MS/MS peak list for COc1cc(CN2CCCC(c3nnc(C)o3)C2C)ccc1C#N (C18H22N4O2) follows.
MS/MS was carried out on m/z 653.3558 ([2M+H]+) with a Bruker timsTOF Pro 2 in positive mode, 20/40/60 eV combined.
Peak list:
(327.182 1.000) [C18H23N4O2+]
(146.060 0.140) [C9H8NO+]
(139.087 0.072) [C7H11N2O+]
(270.124 0.059) [C15H16N3O2+]
(285.171 0.035) [C16H21N4O+]
